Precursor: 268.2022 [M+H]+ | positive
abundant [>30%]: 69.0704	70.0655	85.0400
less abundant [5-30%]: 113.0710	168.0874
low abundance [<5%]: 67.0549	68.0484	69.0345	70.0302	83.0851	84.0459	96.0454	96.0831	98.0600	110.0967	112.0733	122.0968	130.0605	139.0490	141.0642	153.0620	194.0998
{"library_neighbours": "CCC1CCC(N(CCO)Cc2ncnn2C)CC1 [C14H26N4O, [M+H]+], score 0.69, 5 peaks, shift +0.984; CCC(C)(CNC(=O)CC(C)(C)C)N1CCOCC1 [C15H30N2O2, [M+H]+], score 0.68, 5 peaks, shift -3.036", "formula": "C14H25N3O2", "groups": "amide, urea, pyrrolidine", "name": "3-(1-methylcycloheptaneamido)pyrrolidine-1-carboxamide", "smiles": "CC1(C(=O)NC2CCN(C(N)=O)C2)CCCCCC1", "instrument": "Bruker timsTOF Pro 2", "collision_energy": "60 eV", "ccs": "165.0"}
